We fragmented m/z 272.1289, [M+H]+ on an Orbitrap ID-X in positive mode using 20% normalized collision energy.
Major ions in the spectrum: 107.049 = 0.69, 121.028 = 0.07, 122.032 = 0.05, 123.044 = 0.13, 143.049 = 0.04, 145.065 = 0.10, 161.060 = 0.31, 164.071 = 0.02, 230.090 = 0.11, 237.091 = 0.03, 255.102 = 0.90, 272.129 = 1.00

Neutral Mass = 271.1208
Precursor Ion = C16H18NO3+
Neutral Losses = H3N (ammonia) to 255.102
Formula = C16H17NO3
Smiles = Oc1ccc(CC2NCCc3cc(O)c(O)cc32)cc1
Name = Norcoclaurine
